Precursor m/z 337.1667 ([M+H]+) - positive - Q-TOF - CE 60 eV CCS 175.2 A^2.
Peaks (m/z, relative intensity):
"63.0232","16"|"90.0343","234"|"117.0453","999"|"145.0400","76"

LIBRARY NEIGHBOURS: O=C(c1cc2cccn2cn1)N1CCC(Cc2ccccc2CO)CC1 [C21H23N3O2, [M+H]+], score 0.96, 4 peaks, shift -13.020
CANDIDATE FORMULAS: C14H23F3N4S (-0.4 ppm), C19H20N4O2 (+2.4 ppm), C11H25ClN8S (-5.1 ppm), C16H24N4O2S (-7.7 ppm), C24H20N2 (-9.6 ppm); 43 CHNOPSFCl formulas within 10 ppm
FORMULA: C19H20N4O2
SMILES: CN(C)CC1CN(C(=O)c2cc3cccn3cn2)c2ccccc2O1
NAME: dimethyl[(4-{pyrrolo[1,2-c]pyrimidine-3-carbonyl}-3,4-dihydro-2H-1,4-benzoxazin-2-yl)methyl]amine
